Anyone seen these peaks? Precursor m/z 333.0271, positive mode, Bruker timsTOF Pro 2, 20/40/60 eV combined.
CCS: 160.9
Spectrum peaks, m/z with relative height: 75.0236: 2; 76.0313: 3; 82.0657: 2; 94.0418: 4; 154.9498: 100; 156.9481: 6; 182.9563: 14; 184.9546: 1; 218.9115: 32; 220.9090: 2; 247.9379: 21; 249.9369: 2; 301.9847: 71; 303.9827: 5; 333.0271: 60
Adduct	[M+H]+
Neutral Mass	332.0194
Precursor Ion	C12H18BrN2O2S+
Fragments	301.9847 C11H13BrNO2S+, 247.9379 C7H7BrNO2S+, 218.9115 C6H4BrO2S+, 154.9498 C6H4Br+
Neutral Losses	CH5N (methylamine) to 301.9847
Formula	C12H17BrN2O2S
Rdbe	5
Groups	secondary amine, sulfonamide, benzene ring, piperidine, aryl bromide
Smiles	c1(Br)ccccc1S(=O)(=O)N1CCCC(NC)C1
